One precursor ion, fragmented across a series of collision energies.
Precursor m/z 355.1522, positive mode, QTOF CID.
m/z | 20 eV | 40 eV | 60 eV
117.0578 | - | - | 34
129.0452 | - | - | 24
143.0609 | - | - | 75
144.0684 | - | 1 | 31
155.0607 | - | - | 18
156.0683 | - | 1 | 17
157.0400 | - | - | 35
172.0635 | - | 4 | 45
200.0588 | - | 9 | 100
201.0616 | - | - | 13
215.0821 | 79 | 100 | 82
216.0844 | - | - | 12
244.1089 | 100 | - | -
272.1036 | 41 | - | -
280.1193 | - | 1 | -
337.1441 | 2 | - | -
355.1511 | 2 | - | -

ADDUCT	[M+H]+
FRAGMENTS	272.1036 C14H14N3O3+; 244.1089 C13H14N3O2+; 215.0821 C12H11N2O2+; 156.0683 C10H8N2+; 155.0607 C10H7N2+; 144.0684 C9H8N2+; 143.0609 C9H7N2+
FORMULA	C17H18N6O3
SMILES	COc1ccc(C)cc1-n1ccc(C(=O)NCC(=O)Nc2cn[nH]c2)n1
